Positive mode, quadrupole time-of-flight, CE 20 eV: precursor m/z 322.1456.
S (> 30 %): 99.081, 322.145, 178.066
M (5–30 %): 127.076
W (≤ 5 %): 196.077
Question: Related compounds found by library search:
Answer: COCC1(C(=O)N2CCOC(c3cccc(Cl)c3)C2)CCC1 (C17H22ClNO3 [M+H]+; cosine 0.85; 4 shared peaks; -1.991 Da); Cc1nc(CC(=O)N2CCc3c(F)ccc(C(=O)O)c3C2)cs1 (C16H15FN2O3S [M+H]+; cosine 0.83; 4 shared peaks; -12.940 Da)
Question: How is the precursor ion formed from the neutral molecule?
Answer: [M+H]+
Question: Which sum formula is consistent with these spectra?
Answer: C17H20FNO4
Question: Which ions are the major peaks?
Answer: 178.066 C10H9FNO+, 127.076 C7H11O2+, 99.081 C6H11O+
Question: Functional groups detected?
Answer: carboxylic acid; amide; benzene ring; aryl fluoride
Question: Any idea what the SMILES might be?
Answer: CC1(C(=O)N2CCc3cc(F)c(C(=O)O)cc3C2)CCCOC1
Question: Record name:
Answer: 6-fluoro-2-(3-methyloxane-3-carbonyl)-1,2,3,4-tetrahydroisoquinoline-7-carboxylic acid
